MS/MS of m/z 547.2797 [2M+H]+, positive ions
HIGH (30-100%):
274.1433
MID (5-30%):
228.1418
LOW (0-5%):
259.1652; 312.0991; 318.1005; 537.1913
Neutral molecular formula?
C16H19NO3
State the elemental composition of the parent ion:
C32H39N2O6+
Peak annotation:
274.1433 C16H20NO3+
Notes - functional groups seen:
carboxylic acid; amide; benzene ring
Structural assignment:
C(=O)(O)C(C)c1cccc(NC(=O)CC2C=CCC2)c1
Instrument:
Bruker timsTOF Pro 2
Which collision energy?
20 eV
CCS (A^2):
226.8
